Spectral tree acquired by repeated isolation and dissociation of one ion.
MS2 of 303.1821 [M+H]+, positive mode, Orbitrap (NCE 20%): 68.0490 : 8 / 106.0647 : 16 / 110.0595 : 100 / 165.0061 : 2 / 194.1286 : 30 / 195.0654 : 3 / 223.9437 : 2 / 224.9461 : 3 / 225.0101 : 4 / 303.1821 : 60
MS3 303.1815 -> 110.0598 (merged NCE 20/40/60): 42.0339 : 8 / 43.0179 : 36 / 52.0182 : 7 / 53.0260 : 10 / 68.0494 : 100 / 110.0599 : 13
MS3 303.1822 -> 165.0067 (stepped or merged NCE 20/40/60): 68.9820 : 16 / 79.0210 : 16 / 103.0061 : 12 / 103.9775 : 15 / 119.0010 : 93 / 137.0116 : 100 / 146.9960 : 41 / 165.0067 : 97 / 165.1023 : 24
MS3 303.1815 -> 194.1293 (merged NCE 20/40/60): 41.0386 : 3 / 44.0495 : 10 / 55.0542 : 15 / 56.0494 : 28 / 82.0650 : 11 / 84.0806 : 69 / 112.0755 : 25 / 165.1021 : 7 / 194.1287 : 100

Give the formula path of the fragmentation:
C16H23N4O2+ -(C10H15N3O)-> C6H8NO+
C16H23N4O2+ -(C6H7NO)-> C10H16N3O+
What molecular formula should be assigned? C16H22N4O2. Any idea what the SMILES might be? Cc1noc(C)c1CN1CCCC(c2nc(C3CC3)no2)C1.
